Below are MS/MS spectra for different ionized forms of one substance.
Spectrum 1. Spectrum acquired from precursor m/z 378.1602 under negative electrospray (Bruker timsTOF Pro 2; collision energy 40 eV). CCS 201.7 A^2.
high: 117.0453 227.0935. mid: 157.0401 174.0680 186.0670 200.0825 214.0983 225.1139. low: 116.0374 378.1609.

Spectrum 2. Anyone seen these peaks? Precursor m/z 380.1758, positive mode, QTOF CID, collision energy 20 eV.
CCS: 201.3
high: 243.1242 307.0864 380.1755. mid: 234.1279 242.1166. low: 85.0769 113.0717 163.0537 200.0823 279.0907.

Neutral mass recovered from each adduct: 379.1675 from 378.1602 as [M-H]-, 379.1685 from 380.1758 as [M+H]+.
Question: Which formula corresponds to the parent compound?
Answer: C17H25N5O3S
Question: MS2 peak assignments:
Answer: from the [M-H]- precursor, 227.0935 C12H11N4O-, 225.1139 C13H13N4-, 214.0983 C12H12N3O-, 174.0680 C9H8N3O-, 117.0453 C7H5N2-
Question: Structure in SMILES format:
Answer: CCN(CC)S(=O)(=O)N1CCN(CC(=O)Nc2ccc(C#N)cc2)CC1
